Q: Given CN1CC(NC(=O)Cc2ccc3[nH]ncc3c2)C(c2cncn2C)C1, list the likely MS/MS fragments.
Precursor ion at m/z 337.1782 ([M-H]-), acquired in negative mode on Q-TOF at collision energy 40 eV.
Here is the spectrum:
+ (≤ 5 %): 174.0673
++ (5–30 %): 130.0531,280.1203
+++ (> 30 %): 131.0613,337.1788
CCS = 182.6
